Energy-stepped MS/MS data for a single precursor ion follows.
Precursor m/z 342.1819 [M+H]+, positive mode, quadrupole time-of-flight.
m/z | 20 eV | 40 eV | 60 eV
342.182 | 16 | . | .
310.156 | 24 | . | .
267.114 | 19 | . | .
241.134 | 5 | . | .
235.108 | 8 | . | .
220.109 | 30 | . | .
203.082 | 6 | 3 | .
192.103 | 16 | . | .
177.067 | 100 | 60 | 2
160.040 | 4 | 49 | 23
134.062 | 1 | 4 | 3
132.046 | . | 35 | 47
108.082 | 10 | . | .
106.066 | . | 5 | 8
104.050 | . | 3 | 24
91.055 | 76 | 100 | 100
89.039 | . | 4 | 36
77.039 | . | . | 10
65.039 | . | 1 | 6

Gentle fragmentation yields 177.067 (C9H9N2O2+) as the main ion, while stronger fragmentation makes 91.055 (C7H7+) the main ion.
- Assign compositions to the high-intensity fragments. 310.156 C18H20N3O2+, 267.114 C16H15N2O2+, 220.109 C11H14N3O2+, 192.103 C11H14NO2+, 177.067 C9H9N2O2+, 160.040 C9H6NO2+, 132.046 C8H6NO+, 108.082 C7H10N+
- Formula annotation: C19H23N3O3
- What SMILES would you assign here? COCCN(Cc1ccccc1)C(=O)c1ccc(CNC(N)=O)cc1
